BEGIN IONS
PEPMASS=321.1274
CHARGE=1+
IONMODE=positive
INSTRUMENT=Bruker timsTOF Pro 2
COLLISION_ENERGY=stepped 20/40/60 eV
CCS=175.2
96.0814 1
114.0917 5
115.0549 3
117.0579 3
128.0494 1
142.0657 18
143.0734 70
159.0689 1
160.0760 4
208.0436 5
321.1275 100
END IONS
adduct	[M+H]+
precursor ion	C16H21N2O3S+
formula	C16H20N2O3S
rdbe	8
groups	alcohol, sulfonamide, benzene ring, pyridine, pyrrolidine
smiles	Cc1ccc(S(=O)(=O)N2CC(C)C(CO)C2)c2cccnc12
